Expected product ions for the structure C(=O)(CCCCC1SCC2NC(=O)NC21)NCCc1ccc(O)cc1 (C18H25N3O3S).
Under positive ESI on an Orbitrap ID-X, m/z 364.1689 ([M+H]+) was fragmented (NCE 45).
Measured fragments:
121.0647 = 100, 227.0854 = 49, 166.0686 = 8, 97.0395 = 7, 138.0913 = 7, 209.0748 = 6, 167.0527 = 6, 199.0903 = 5, 184.0794 = 5, 123.0262 = 4, 139.0576 = 3, 226.1015 = 3, 192.0479 = 2
